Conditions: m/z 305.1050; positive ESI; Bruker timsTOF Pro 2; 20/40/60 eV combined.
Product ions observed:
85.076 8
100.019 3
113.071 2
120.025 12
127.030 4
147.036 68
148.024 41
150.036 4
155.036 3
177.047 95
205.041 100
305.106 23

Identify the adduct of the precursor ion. [M+H]+. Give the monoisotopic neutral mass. 304.0972. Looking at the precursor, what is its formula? C14H14FN4O3+. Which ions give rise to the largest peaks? 205.041 C10H6FN2O2+; 177.047 C9H6FN2O+; 147.036 C8H4FN2+; 127.030 C8H3N2+; 85.076 C4H9N2+. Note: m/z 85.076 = C4H9N2+. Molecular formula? C14H13FN4O3. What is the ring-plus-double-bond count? 10. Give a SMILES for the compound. O=C1CN(C(=O)Cn2cnc3c(F)cccc3c2=O)CCN1.
